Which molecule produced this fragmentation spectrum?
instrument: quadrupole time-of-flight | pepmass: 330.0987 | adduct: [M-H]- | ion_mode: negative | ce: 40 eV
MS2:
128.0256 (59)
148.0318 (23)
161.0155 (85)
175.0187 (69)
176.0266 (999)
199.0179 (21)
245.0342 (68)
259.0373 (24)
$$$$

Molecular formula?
C13H13F4N5O
Can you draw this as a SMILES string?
CC(C)n1nnnc1-c1ccc(NC(=O)CC(F)(F)F)cc1F
Proposed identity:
3,3,3-trifluoro-N-{3-fluoro-4-[1-(propan-2-yl)-1H-1,2,3,4-tetrazol-5-yl]phenyl}propanamide
